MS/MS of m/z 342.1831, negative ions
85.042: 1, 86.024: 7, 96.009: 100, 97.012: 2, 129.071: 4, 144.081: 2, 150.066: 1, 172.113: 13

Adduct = [M-H]-
Formula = C19H25N3O3
Fragments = 172.113 C12H14N-; 96.009 C4H2NO2-; 86.024 C3H4NO2-
Groups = alcohol; urea; benzene ring
Smiles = CCc1cc(CNC(=O)N(CCO)C2CCCc3ccccc32)on1
Instrument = Bruker timsTOF Pro 2
Collision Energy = 40 eV
Ccs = 189.7
